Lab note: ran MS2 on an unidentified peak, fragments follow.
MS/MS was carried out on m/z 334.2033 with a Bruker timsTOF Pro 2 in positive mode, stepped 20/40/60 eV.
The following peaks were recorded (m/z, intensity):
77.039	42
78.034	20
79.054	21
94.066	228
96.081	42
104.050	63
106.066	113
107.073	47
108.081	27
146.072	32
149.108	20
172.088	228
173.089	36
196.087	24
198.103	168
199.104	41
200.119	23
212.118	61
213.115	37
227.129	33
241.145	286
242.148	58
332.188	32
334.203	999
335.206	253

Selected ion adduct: [M+H]+
Top-ranked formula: C20H23N5
Translate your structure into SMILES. Cc1cc(CN2CCCC(c3n[nH]c(-c4ccccc4)n3)C2)ccn1
Known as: 2-methyl-4-{[3-(5-phenyl-1H-1,2,4-triazol-3-yl)piperidin-1-yl]methyl}pyridine
